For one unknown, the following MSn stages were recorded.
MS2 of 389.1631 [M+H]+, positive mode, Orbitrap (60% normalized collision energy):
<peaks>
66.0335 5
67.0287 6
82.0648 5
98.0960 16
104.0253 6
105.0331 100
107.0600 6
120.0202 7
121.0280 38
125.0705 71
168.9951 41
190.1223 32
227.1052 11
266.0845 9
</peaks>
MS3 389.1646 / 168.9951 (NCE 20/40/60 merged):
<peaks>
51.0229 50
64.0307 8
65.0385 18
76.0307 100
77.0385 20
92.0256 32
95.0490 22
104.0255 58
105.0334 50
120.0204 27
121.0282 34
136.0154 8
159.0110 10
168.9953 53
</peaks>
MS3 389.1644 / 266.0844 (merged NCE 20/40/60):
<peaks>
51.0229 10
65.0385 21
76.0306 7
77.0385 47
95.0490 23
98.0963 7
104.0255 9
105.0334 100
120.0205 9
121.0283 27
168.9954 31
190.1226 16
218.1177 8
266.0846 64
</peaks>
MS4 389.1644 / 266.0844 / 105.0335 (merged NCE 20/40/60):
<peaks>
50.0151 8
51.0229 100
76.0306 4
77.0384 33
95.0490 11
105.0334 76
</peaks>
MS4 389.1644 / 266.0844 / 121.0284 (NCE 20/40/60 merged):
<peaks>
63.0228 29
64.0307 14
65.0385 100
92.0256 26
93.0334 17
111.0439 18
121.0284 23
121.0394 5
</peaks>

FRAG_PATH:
C19H25N4O3S+, minus C12H20N4 gives C7H5O3S+
C19H25N4O3S+, minus C6H9N3 gives C13H16NO3S+, minus C6H11NO2S gives C7H5O+
formula	C19H24N4O3S
smiles	Cc1cc(C)nc(NC(=O)c2cccc(S(=O)(=O)N3CCCCCC3)c2)n1
